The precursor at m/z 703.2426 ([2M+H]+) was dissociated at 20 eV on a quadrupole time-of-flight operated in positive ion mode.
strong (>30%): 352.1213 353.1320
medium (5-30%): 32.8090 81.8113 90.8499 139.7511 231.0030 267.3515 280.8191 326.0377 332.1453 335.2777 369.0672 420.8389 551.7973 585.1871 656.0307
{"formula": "C15H18FN5O2S"}
